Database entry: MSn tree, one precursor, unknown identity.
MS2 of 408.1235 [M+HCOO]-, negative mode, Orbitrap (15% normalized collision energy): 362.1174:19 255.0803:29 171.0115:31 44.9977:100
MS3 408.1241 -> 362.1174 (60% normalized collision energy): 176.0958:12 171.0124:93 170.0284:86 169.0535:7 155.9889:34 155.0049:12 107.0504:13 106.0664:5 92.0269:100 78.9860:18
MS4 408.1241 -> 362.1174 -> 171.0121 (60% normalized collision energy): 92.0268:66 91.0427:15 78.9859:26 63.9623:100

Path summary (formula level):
C18H22N3O6S- -(CH2O2)-> C17H20N3O4S- -(C10H13N3O)-> C7H7O3S-
Best-fit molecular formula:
C17H21N3O4S
SMILES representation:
CC(N)CC(=O)NCc1cccnc1Oc1cccc(S(C)(=O)=O)c1
